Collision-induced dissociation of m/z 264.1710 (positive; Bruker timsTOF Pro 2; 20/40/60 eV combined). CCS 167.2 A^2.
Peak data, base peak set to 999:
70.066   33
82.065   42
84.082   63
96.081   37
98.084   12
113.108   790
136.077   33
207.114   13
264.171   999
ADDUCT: [M+H]+
FORMULA: C14H21N3O2
SMILES: COc1cccc(NC(=O)CN2CCCNCC2)c1
NAME: 2-(1,4-diazepan-1-yl)-N-(3-methoxyphenyl)acetamide
